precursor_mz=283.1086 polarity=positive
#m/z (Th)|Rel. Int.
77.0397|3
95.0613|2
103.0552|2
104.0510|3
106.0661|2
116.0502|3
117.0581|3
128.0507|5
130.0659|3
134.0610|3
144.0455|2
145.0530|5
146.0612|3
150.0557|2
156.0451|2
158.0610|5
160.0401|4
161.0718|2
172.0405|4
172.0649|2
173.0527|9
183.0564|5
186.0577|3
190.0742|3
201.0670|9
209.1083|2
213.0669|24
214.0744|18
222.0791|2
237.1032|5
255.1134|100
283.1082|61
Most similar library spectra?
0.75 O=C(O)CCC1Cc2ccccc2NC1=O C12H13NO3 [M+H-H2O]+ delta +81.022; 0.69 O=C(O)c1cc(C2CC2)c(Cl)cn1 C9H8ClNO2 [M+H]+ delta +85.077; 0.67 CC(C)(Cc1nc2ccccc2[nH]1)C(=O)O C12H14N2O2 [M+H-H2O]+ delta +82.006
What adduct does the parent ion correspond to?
[M+H-NH3]+
Monoisotopic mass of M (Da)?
299.1270
Elemental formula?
C16H17N3O3
Note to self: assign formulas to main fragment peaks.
255.1134 C15H15N2O2+; 214.0744 C12H10N2O2+; 213.0669 C12H9N2O2+
Which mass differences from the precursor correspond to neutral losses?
CO (carbon monoxide) to 255.1134
double_bond_equivalents:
10
What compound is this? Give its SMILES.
Cc1cccc(NC(=O)c2coc(CC3CC3)n2)c1C(N)=O
Instrument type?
Bruker timsTOF Pro 2
Energy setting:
20/40/60 eV combined
CCS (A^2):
165.6
